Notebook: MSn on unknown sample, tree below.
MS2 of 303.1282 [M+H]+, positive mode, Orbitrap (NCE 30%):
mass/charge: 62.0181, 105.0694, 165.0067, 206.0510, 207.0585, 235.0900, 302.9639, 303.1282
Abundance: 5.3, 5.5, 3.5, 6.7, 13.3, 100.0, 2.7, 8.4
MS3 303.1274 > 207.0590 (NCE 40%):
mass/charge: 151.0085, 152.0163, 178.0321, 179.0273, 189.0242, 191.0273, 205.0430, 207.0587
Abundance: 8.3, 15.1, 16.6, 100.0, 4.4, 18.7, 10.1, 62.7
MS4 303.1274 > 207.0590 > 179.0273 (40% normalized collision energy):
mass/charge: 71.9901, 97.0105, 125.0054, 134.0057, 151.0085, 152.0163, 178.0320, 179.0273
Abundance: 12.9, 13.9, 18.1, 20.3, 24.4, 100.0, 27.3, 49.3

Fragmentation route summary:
C15H19N4OS+ -(C5H8N2)-> C10H11N2OS+ -(C2H4)-> C8H7N2OS+
1. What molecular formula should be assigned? C15H18N4OS
2. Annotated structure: CCOc1cccc2sc(NCCCn3ccnc3)nc12
